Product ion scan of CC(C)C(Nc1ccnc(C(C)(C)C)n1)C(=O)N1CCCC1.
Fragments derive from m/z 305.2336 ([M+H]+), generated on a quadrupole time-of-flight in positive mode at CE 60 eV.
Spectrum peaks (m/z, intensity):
    69.0454 <19>
    106.0657 <18>
    136.0875 <16>
    176.1185 <95>
    190.1343 <100>
    191.1415 <64>
    192.1491 <30>
    206.1656 <66>
CCS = 181.4
